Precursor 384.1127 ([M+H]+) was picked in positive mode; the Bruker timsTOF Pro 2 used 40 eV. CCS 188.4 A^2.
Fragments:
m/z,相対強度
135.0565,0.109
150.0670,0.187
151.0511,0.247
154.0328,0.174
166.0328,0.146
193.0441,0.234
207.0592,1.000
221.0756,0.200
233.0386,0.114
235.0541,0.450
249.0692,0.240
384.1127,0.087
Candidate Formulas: C18H17N5O3S (+0.6 ppm), C14H19ClN7O2P (+7.3 ppm), C9H20F3N5O6S (-8.4 ppm), C14H18F4N3O3P (+8.4 ppm); 140 CHNOPSFCl formulas within 10 ppm
Formula: C18H17N5O3S
Fragments: 207.0592 C10H11N2OS+; 193.0441 C9H9N2OS+; 150.0670 C7H8N3O+
Smiles: s1c(C)c(C)c2c(=O)nc(CCc3nc(-c4ccnc(OC)c4)no3)[nH]c12
